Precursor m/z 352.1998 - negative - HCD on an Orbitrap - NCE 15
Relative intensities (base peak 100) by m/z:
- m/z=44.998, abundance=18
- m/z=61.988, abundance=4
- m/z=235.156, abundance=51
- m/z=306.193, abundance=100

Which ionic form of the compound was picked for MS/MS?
[M+HCOO]-
Possible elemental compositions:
C12H26FN5O3 (-1.2 ppm), C15H25N5O2 (+2.5 ppm), C13H30N3O3P (-2.9 ppm), C14H30ClN3O2 (-3.4 ppm); 5 CHNOPSFCl formulas within 5 ppm
Chemical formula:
C15H25N5O2
What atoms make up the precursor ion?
C16H26N5O4-
Product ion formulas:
306.193 C15H24N5O2-; 235.156 C12H19N4O-
Substructures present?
amide; urea; pyrrolidine; pyrazole
Can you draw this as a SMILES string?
n1(C)nc(C(C)C)cc1C(=O)NC1CCN(C(=O)NCC)C1
